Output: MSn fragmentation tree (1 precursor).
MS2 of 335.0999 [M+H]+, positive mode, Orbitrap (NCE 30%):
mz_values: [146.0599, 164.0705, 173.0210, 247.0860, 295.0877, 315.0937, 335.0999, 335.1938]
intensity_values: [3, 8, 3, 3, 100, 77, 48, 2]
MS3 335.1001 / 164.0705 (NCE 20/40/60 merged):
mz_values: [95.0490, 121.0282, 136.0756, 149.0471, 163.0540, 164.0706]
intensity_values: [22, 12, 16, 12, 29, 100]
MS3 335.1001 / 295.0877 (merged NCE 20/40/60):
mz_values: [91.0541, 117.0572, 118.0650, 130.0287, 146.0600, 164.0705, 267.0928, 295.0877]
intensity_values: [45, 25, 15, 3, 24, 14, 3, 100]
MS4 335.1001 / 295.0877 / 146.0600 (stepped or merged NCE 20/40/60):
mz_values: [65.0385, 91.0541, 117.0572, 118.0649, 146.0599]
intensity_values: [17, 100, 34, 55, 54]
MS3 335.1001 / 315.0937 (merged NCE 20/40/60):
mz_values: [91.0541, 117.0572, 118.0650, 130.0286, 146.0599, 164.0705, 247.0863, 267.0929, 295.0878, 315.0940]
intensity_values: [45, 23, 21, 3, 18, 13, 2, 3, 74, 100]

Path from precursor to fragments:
C17H14F3N2O2+, minus F2H2 gives C17H12FN2O2+, minus C8H4FNO gives C9H8NO+
C17H14F3N2O2+, minus FH gives C17H13F2N2O2+
FORMULA	C17H13F3N2O2
SMILES	CN1C(=O)Cc2cc(NC(=O)c3ccccc3C(F)(F)F)ccc21
